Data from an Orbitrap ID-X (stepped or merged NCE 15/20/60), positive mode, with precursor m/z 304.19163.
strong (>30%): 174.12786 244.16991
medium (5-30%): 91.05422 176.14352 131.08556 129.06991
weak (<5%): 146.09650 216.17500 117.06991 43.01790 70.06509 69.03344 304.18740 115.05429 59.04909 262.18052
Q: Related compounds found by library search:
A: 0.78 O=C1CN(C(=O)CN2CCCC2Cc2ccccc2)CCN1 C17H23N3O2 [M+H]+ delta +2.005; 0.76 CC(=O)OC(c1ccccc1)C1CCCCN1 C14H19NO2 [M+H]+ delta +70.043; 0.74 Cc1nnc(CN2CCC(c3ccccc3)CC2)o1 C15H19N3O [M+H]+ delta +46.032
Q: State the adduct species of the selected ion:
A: [M+H]+
Q: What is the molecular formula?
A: C18H25NO3
Q: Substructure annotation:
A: ester, amide, benzene ring
Q: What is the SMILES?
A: CC(=O)OC(C)(C)C(=O)N1CCCCC(c2ccccc2)C1
